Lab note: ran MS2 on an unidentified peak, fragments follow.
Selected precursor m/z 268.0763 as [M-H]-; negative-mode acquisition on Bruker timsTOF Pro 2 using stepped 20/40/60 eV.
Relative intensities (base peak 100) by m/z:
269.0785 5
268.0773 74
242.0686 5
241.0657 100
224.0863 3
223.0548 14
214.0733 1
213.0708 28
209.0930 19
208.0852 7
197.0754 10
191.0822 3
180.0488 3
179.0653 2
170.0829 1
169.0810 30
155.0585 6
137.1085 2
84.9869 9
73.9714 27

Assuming [M-H]-, what neutral mass results? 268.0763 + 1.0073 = 269.0836 Da.
Within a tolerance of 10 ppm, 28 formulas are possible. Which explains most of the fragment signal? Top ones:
C11H15N3O3S +0.6 ppm, 96%
C8H16FN3O4S -3.6 ppm, 84%
C6H16ClN7OS +3.8 ppm, 78%
Fragment-based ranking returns C11H15N3O3S; error = +0.6 ppm, RDBE = 6.
Fragments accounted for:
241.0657 C10H13N2O3S-, loss of hydrogen cyanide (CHN)
223.0548 C10H11N2O2S-, loss of formamide (or NH3 + CO) (CH3NO)
155.0585 C7H9NO3-, loss of C4H5N2S
84.9869 C2HN2S-, loss of C9H13NO3
Cleaved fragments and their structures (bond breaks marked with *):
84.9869 *c1cnsn1
Best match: 3-[1-(1,2,5-thiadiazole-3-carbonyl)piperidin-2-yl]propanoic acid (C11H15N3O3S), SMILES O=C(O)CCC1CCCCN1C(=O)c1cnsn1
Stereochemistry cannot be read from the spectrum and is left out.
